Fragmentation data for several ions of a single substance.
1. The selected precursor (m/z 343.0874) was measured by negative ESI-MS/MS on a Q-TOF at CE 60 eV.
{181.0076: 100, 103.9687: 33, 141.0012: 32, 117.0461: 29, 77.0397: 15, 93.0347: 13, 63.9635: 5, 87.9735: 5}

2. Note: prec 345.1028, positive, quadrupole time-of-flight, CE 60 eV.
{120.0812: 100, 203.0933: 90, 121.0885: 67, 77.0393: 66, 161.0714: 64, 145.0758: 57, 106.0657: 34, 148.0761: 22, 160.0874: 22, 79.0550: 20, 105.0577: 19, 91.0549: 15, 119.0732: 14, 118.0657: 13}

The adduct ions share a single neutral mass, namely 344.0947 from 343.0874 as [M-H]-, 344.0955 from 345.1028 as [M+H]+.
Based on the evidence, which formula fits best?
C16H16N4O3S
Annotate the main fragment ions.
from the [M-H]- precursor, 141.0012 C6H5O2S-; 117.0461 C7H5N2-; 77.0397 C6H5-; 63.9635 O2S-
Output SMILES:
CN(C)c1cccc(-c2nnc(NS(=O)(=O)c3ccccc3)o2)c1
